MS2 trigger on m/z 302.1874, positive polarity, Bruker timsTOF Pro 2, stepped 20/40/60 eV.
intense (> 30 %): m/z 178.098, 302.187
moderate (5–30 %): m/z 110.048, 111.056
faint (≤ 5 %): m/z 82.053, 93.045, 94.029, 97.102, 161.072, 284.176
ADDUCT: [M+H]+
FORMULA: C17H23N3O2
FRAGMENTS: 178.098 C9H12N3O+, 111.056 C5H7N2O+, 110.048 C5H6N2O+
GROUPS: amide, nitrile, pyridine
SMILES: N#CCCCOc1cccnc1NC(=O)CC1CCCCC1
NAME: N-[3-(3-cyanopropoxy)pyridin-2-yl]-2-cyclohexylacetamide
